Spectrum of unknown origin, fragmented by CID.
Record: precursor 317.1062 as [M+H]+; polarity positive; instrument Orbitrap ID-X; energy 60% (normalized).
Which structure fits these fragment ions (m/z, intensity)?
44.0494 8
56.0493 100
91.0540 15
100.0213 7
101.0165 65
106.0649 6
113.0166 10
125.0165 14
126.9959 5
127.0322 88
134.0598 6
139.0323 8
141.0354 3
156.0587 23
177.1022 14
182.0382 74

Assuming [M+H]+, subtracting the adduct gives 317.1062 - 1.0073 = 316.0989 Da for the neutral.
Mass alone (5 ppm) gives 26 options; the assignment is C15H16N4O2S, error -1.5 ppm, RDBE 10.
Fragments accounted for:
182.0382 C7H8N3OS+, loss of C8H9NO
177.1022 C10H13N2O+, loss of C5H4N2OS
156.0587 C6H10N3S+, loss of C9H7NO2
127.0322 C5H7N2S+, loss of C10H10N2O2
101.0165 C3H5N2S+, loss of C12H12N2O2
91.0540 C7H7+, loss of C8H10N4O2S
56.0493 C3H6N+, loss of C12H11N3O2S
Cleavage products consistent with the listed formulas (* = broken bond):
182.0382 *N1CCN(c2nccs2)C(=O)C1
127.0322 *CCN(*)c1nccs1
101.0165 *N(*)c1nccs1
91.0540 *c1ccccc1C
The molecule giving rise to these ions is C1(=O)CN(C(=O)Nc2ccccc2C)CCN1c1nccs1 (C15H16N4O2S).
